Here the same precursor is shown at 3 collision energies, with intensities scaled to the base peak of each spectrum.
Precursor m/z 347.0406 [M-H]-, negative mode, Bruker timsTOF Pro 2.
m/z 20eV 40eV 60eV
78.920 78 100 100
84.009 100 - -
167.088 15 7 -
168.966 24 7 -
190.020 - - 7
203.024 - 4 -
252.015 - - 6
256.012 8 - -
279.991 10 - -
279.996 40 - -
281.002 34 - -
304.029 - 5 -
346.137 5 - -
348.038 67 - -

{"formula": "C16H17BrN2O2", "smiles": "CC(Cc1ccccc1Br)NC(=O)c1conc1C1CC1"}
